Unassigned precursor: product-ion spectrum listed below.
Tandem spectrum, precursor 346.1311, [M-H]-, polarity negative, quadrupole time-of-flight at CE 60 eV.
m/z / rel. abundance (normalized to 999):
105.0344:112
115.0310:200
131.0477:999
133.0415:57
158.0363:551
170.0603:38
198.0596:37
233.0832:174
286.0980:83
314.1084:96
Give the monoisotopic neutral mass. 347.1382. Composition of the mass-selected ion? C19H16N5O2-. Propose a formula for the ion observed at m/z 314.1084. C18H12N5O-. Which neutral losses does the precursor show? CH4O (methanol) to 314.1084. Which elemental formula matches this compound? C19H17N5O2. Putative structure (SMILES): COc1ccccc1-c1nn(C)cc1C(=O)Nc1cccc2cn[nH]c12.
